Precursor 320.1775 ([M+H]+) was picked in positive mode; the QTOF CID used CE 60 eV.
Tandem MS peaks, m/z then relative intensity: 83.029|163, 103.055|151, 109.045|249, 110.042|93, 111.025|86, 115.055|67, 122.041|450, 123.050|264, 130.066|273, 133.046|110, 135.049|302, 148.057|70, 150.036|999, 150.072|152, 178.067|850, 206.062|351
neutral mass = 319.1696
fragments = 206.062 C11H9FNO2+; 178.067 C10H9FNO+; 150.036 C8H5FNO+; 135.049 C8H6FN+; 122.041 C7H5FN+
diagnostic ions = 109.045 = fluorobenzyl
formula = C17H22FN3O2
rdbe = 8
groups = amide; lactam; secondary amine; benzene ring; piperazine; aryl fluoride
smiles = CC1CN(C(=O)c2cc(N3CCCC3=O)ccc2F)CC(C)N1
